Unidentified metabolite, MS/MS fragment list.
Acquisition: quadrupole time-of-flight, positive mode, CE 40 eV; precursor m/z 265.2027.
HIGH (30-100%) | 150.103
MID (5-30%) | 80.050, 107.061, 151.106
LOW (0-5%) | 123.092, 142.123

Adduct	[M+H]+
Formula	C14H24N4O
Name	N-[2-(2,2-dimethylmorpholin-4-yl)ethyl]-3,6-dimethylpyrazin-2-amine
Smiles	Cc1cnc(C)c(NCCN2CCOC(C)(C)C2)n1
